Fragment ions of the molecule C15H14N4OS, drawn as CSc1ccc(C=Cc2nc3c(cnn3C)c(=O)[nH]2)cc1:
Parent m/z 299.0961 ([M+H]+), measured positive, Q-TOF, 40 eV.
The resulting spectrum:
- s >30%: 124.0509 / 161.0325 / 176.0538 / 208.0874 / 241.0676 / 251.0932 [C14H11N4O+] / 283.0653 [C14H11N4OS+]
- m 5-30%: 129.0579 / 134.0188 [C8H6S+] / 149.0441 / 240.0598 / 256.0895 / 267.0463 [C14H9N3OS+] / 299.0964 [C15H15N4OS+]
